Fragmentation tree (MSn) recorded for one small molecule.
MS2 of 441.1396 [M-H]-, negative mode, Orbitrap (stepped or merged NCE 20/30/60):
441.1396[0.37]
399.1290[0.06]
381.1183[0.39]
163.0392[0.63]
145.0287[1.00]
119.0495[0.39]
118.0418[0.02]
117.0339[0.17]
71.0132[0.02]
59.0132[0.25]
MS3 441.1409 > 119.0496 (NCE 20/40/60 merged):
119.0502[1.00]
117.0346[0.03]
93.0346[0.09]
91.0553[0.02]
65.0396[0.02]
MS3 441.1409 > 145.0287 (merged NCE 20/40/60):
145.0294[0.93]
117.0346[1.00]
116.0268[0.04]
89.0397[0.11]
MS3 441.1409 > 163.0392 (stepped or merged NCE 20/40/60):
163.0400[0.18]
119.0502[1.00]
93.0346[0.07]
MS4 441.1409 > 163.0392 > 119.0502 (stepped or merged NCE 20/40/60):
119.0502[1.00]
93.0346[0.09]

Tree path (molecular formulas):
C20H25O11- -(C12H18O10)-> C8H7O-
C20H25O11- -(C11H20O9)-> C9H5O2-
C20H25O11- -(C11H18O8)-> C9H7O3- -(CO2)-> C8H7O-
Formula: C20H26O11
Name: Regaloside I
Smiles: CC(=O)OCC(COC1OC(CO)C(O)C(O)C1O)OC(=O)C=Cc1ccc(O)cc1
